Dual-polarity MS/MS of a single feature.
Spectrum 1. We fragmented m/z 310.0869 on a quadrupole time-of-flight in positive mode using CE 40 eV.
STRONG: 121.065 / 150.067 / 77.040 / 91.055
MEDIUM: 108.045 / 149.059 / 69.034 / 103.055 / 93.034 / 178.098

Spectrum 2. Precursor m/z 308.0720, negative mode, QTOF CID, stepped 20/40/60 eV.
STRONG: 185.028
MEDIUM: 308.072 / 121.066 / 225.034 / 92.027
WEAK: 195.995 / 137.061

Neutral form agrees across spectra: 309.0796 from 310.0869 as [M+H]+; 309.0793 from 308.0720 as [M-H]-.
Question: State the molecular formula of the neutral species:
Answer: C13H15N3O4S
Question: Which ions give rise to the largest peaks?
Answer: from the [M-H]- precursor, 185.028 C8H9O3S-; 121.066 C8H9O-; 92.027 C4H2N3-
Question: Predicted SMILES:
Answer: CCOc1cccc(S(=O)(=O)Nc2noc(C3CC3)n2)c1
